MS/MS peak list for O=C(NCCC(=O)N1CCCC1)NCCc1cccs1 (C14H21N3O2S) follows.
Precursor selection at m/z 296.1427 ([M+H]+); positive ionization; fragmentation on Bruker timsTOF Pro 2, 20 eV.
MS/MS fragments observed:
peak_mz,I(rel),assignment
72.0808,25,C4H10N+
111.0268,81,C6H7S+
126.0918,164,C7H12NO+
128.0532,177,C6H10NS+
143.1184,895,C7H15N2O+
169.0978,1000,C8H13N2O2+
225.0692,68,C10H13N2O2S+
296.1429,44,C14H22N3O2S+
Ion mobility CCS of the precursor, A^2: 168.1
